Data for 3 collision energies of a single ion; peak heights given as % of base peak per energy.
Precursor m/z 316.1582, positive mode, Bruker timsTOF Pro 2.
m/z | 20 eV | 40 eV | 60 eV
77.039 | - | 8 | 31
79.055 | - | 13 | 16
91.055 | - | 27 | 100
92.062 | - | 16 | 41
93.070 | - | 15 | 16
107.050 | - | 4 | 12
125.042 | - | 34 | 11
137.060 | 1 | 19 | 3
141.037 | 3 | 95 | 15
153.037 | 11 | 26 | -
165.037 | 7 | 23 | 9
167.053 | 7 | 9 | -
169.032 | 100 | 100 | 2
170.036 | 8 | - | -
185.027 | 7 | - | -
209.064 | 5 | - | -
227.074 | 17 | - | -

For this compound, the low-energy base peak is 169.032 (C8H9O2S+) and the high-energy base peak is 91.055 (C7H7+).
{"adduct": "[M+H]+", "fragments": "227.074 C11H15O3S+, 169.032 C8H9O2S+, 165.037 C9H9OS+, 153.037 C8H9OS+, 141.037 C7H9OS+, 125.042 C7H9S+, 93.070 C7H9+, 92.062 C7H8+", "formula": "C15H25NO4S", "smiles": "Cc1cc(OCCC)c(S(=O)(=O)NC(CC)CO)cc1C"}
